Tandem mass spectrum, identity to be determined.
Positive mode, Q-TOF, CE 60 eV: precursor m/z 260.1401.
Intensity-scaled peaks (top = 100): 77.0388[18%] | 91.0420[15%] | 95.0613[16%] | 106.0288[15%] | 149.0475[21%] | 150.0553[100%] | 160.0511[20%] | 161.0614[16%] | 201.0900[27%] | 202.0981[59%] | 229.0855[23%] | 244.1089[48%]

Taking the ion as [M+H]+, the neutral mass is 260.1401 - 1.0073 = 259.1328 Da.
Even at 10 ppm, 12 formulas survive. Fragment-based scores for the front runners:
C7H17N9S +0.2 ppm, 95%
C14H17N3O2 +2.9 ppm, 100%
C9H18ClN7 +6.2 ppm, 96%
C7H14FN9O +8.8 ppm, 90%
Most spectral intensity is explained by C14H17N3O2; it sits at +2.9 ppm with RDBE 8.
Formulas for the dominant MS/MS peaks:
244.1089 C13H14N3O2+, loss of CH4
229.0855 C12H11N3O2+, loss of C2H7
202.0981 C11H12N3O+, loss of C3H6O
160.0511 C8H6N3O+, loss of C6H12O
77.0388 C6H5+, loss of C8H13N3O2; phenyl
Parts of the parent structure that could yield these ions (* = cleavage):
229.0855 *Oc1ccc(-c2nnc3n2CCCC3)c(O*)c1
In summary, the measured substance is COc1ccc(-c2nnc3n2CCCC3)c(OC)c1, of composition C14H17N3O2.
